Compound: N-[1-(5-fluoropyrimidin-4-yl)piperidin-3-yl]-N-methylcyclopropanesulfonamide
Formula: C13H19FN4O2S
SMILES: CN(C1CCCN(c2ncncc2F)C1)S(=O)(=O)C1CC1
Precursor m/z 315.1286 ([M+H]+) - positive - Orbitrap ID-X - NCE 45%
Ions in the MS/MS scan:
• 315.1280 / 26
• 180.0929 / 85
• 167.0851 / 100
• 152.0615 / 12
• 139.0537 / 18
• 137.0507 / 13
• 127.0537 / 11
• 126.0459 / 93
